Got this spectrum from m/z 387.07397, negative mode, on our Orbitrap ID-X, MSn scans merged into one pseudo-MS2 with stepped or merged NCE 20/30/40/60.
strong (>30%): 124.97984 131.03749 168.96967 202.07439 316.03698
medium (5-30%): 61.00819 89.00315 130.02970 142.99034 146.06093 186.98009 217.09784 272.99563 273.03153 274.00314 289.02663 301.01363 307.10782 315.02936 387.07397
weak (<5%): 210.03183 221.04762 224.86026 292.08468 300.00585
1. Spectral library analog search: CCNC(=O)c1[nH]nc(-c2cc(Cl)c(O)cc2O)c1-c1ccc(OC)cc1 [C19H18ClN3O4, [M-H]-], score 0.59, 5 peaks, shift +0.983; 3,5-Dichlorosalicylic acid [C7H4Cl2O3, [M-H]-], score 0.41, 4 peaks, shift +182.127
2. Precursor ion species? [M-H]-
3. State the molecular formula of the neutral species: C19H17ClN2O5
4. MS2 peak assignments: 316.03698 C16H11ClNO4-, 307.10782 C18H15N2O3-, 217.09784 C12H13N2O2-, 202.07439 C11H10N2O2-, 142.99034 C6H4ClO2-, 124.97984 C6H2ClO-, 89.00315 C6HO-, 61.00819 C5H-
5. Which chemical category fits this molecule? Phenols / Benzenediols
6. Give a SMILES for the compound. CCNC(=O)c1noc(-c2cc(Cl)c(O)cc2O)c1-c1ccc(OC)cc1
